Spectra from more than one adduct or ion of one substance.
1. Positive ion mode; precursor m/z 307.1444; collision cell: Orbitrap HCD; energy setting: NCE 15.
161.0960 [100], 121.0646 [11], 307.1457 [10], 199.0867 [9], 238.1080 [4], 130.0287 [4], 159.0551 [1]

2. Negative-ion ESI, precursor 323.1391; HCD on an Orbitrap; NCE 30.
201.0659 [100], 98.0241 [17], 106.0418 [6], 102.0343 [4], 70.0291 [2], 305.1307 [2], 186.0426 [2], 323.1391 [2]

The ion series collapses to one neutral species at 324.1477 from 307.1444 as [M+H-H2O]+; 324.1464 from 323.1391 as [M-H]-.
1. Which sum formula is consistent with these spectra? C19H20N2O3
2. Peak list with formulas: from the [M+H-H2O]+ precursor, 199.0867 C12H11N2O+; 161.0960 C11H13O+; 130.0287 C8H4NO+; 121.0646 C8H9O+
3. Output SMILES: COc1ccc(CC(C)(O)CNC(=O)c2cccc(C#N)c2)cc1
